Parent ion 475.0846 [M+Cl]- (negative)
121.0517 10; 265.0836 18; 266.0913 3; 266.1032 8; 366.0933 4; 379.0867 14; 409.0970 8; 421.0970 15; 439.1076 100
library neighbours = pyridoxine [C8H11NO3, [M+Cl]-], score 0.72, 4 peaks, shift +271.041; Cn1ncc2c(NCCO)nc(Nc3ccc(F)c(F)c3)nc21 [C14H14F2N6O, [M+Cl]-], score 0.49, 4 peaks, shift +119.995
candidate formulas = C21H18ClFN6O2 (-2.7 ppm), C14H23ClFN6O5P (+2.7 ppm), C24H19F3N2OS (-4.1 ppm), C12H19F2N8O6P (+4.3 ppm), C20H25Cl2F3O3 (+4.3 ppm); 147 CHNOPSFCl formulas within 5 ppm
formula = C21H18ClFN6O2
fragments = 439.1076 C21H17ClFN6O2-; 421.0970 C21H15ClFN6O-; 265.0836 C13H9N6O-
class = Pyrimidines and pyrimidine derivatives
smiles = Cn1nccc1Nc1nccc(-c2ccn(C(CO)c3ccc(Cl)c(F)c3)c(=O)c2)n1
name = Ravoxertinib
instrument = Orbitrap ID-X, MSn scans merged into one pseudo-MS2
collision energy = merged NCE 15/20/40/60
